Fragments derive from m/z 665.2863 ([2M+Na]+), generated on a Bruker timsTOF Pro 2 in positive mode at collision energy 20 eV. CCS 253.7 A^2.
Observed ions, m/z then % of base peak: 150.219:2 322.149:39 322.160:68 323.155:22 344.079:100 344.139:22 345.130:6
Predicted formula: C19H19N3O2
